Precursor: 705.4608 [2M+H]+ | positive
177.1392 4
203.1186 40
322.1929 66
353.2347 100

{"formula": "C21H28N4O", "fragments": "353.2347 C21H29N4O+, 322.1929 C20H24N3O+, 203.1186 C12H15N2O+, 177.1392 C11H17N2+", "groups": "amide, secondary amine, benzene ring, pyridine, piperidine", "smiles": "c1cc(CNC)ccc1CNC(=O)c1ccc(N2CCC(C)CC2)nc1", "instrument": "Bruker timsTOF Pro 2", "collision_energy": "20/40/60 eV combined", "ccs": "273.5"}
